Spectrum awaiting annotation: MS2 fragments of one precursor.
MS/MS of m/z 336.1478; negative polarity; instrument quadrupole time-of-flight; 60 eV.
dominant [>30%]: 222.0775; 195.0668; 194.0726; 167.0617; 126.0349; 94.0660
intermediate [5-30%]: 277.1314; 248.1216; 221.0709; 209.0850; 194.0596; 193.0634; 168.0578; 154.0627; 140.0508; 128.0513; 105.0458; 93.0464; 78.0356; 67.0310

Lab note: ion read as [M-H]-, so M = 336.1478 + 1.0073 = 337.1551 Da.
Mass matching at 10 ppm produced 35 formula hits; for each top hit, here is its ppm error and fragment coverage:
C9H21FN9O2P +3.2 ppm, 86%
C18H19N5O2 +3.6 ppm, 100%
C13H17F2N9 -7.2 ppm, 91%
Chosen: C18H19N5O2. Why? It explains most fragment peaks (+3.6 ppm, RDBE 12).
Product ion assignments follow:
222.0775 C12H8N5-, loss of C6H10O2
168.0578 C10H6N3-, loss of C8H12N2O2
128.0513 C9H6N-, loss of C9H12N4O2
93.0464 C5H5N2-, loss of C13H13N3O2
67.0310 C3H3N2-, loss of C15H15N3O2
Result: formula C18H19N5O2, SMILES n1c(C)c2c(C(=O)O)cc(C=Cc3ccnn3CC3CC3)nc2n1C
